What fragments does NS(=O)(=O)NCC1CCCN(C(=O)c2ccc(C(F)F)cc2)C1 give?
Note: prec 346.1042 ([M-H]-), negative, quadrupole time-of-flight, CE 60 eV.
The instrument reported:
strong (>30%): 77.965 [NO2S-] 78.973 [HNO2S-] 79.981 [H2NO2S-] 94.992 [H3N2O2S-] 107.031 [C7H4F-] 127.036 [C7H5F2-]
medium (5-30%): 63.962 [O2S-]
weak (<5%): 87.024 [C7H3-]
CCS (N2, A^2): 175.7
